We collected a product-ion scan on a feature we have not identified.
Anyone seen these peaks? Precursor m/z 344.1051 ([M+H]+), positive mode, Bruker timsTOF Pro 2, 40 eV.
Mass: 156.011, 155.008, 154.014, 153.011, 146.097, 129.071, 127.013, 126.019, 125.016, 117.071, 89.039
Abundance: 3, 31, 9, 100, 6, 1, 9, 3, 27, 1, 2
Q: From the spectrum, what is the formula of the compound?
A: C19H18ClNO3
Q: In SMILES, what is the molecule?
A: Cc1ccc(C(=O)N2CCC(C(=O)O)(c3ccccc3)C2)cc1Cl
